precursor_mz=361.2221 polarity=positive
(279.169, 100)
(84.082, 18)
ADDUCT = [M+H]+
FORMULA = C17H27F3N4O
SMILES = Cc1nccn1CC1CCCN1C(=O)NC(CC(C)(C)C)C(F)(F)F
INSTRUMENT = Bruker timsTOF Pro 2
COLLISION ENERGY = 40 eV
CCS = 181.9
